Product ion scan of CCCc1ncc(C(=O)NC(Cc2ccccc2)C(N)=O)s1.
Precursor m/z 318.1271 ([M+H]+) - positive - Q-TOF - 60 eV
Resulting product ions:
+++, > 30 %: m/z 99.0139 [C4H5NS+] 128.0527 [C6H10NS+]
++, 5–30 %: m/z 84.9981 [C3H3NS+] 86.0058 [C3H4NS+] 126.0377 [C6H8NS+] 127.0454 [C6H9NS+]
+, ≤ 5 %: m/z 87.0265 115.0546 [C9H7+] 118.0652 [C8H8N+] 119.0734 [C8H9N+] 143.0736
CCS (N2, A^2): 181.8
